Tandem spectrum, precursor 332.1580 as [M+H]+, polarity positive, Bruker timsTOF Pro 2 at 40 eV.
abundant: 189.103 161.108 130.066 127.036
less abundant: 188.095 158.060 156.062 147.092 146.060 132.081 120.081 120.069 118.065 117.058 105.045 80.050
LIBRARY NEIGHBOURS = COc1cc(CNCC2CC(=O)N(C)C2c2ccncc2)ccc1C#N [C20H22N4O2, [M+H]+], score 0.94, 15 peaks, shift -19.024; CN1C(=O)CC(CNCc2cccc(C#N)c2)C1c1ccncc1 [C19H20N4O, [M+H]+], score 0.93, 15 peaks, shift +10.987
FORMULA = C18H19F2N3O
FRAGMENTS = 189.103 C11H13N2O+, 161.108 C10H13N2+, 127.036 C7H5F2+
GROUPS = lactam, secondary amine, benzene ring, pyridine, aryl fluoride
SMILES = c1(F)cccc(CNCC2CC(=O)N(C)C2c2ccncc2)c1F
